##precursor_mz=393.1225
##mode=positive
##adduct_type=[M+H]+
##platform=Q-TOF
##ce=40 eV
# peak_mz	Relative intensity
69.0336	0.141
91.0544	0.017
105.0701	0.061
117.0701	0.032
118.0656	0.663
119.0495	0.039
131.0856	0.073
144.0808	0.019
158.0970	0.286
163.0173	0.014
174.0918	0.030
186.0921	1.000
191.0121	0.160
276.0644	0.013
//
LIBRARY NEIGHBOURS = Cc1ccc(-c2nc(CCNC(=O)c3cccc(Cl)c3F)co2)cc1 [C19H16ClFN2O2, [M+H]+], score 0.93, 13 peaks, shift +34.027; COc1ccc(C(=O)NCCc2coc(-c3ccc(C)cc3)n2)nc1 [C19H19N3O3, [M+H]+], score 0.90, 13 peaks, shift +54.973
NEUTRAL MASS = 392.1148
FORMULA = C20H16F4N2O2
SMILES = Cc1ccc(-c2nc(CCNC(=O)c3ccc(C(F)(F)F)c(F)c3)co2)cc1
